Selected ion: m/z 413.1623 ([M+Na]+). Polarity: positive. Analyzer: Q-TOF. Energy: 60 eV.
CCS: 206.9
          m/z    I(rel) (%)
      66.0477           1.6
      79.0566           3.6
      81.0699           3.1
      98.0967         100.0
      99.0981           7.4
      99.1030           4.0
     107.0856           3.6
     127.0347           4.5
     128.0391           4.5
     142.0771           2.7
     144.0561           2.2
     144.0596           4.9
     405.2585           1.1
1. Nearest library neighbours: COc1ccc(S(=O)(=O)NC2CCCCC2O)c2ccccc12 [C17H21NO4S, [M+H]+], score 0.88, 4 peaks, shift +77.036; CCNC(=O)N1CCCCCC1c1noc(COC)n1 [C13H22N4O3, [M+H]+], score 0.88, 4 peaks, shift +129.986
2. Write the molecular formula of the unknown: C19H26N4O3S
3. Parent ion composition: C19H26N4NaO3S+
4. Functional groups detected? amide, thiazole
5. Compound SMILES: CC(=O)NC1(c2noc(-c3sc(C4CCCOC4)nc3C)n2)CCCCC1
